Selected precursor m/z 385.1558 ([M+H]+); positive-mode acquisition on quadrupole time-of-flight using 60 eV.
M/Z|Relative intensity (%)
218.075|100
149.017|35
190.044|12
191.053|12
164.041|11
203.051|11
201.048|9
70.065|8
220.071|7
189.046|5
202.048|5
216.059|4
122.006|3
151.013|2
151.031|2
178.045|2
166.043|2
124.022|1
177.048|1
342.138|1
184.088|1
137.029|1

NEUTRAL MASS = 384.1481
FRAGMENTS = 218.075 C11H12N3S+; 216.059 C11H10N3S+; 201.048 C11H9N2S+; 190.044 C9H8N3S+; 149.017 C7H5N2S+; 70.065 C4H8N+
FORMULA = C17H20N8OS
GROUPS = amide; aniline nitrogen; pyrrolidine; thiophene; pyrimidine
NAME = 5-[1-(1-{6-methylthieno[2,3-d]pyrimidin-4-yl}pyrrolidine-2-carbonyl)pyrrolidin-3-yl]-2H-1,2,3,4-tetrazole
SMILES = Cc1cc2c(N3CCCC3C(=O)N3CCC(c4nn[nH]n4)C3)ncnc2s1
